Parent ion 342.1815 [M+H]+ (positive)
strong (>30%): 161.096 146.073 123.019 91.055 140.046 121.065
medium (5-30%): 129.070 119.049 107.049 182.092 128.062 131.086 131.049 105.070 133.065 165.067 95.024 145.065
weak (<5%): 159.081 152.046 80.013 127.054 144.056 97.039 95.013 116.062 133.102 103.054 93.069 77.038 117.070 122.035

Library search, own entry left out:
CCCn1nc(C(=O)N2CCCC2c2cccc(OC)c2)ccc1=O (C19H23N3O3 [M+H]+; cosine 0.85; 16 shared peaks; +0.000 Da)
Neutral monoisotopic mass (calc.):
341.1739
What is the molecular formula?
C19H23N3O3
Candidate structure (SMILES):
CCCn1nc(C(=O)NC(c2ccc(OC)cc2)C2CC2)ccc1=O
MS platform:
Bruker timsTOF Pro 2
CE:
40 eV
CCS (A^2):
193.6
